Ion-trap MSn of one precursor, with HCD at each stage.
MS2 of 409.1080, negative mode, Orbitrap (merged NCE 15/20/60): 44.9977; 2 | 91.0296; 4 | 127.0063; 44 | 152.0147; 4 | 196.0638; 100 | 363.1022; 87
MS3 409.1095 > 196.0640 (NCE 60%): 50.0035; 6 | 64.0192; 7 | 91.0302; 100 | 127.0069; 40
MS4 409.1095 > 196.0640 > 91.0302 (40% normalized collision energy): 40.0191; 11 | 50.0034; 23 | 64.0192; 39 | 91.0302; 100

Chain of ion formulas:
C18H19ClFN4O4- -(C9H8FNO4)-> C9H11ClN3- -(C4H8ClN)-> C5H3N2-
adduct: [M+HCOO]-
formula: C17H18ClFN4O2
smiles: COc1ccc(NC(=O)N2CCN(c3ccncc3Cl)CC2)cc1F
